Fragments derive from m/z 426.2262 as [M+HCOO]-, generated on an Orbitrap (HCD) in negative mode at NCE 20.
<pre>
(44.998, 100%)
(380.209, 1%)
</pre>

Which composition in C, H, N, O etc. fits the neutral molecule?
C20H27N7O
Formula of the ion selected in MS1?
C21H28N7O3-
Structure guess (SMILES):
Cc1nc2c(c(C)nn2C)c(C)c1CC(=O)N1CCCC(Cn2ccnn2)C1
